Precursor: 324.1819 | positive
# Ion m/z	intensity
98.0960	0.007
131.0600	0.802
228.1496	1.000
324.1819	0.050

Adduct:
[M+H]+
Determine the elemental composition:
C18H21N5O
Which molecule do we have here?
2-{[1-({imidazo[1,2-a]pyridin-2-yl}methyl)piperidin-4-yl]methoxy}pyrazine
Suggested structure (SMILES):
c1ccn2cc(CN3CCC(COc4cnccn4)CC3)nc2c1
Instrument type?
Orbitrap ID-X
Which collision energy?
NCE 30%
